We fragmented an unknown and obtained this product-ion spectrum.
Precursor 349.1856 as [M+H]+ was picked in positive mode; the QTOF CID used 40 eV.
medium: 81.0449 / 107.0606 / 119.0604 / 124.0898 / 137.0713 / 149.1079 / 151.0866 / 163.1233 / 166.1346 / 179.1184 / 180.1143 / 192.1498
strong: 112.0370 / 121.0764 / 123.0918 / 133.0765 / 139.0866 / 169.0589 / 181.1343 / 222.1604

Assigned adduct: [M+H]+. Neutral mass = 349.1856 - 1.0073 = 348.1783 Da.
Formula: C15H23F3N4O2, +2.9 ppm, RDBE 5 (one of 43 candidates at 10 ppm).
Diagnostic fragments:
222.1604 C12H20N3O+, loss of C3H4F3NO
169.0589 C5H8F3N2O+, loss of C10H16N2O
139.0866 C7H11N2O+, loss of C8H13F3N2O
121.0764 C7H9N2+, loss of C8H15F3N2O2
112.0370 C3H5F3N+, loss of C12H19N3O2
Substructures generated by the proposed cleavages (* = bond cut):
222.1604 *CN1CC(CO)C(c2cnn(C(C)C)c2)C1
121.0764 *C(*)c1cnn(C(C)C)c1
The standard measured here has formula C15H23F3N4O2 and structure CC(C)n1cc(C2CN(CC(=O)NCC(F)(F)F)CC2CO)cn1.
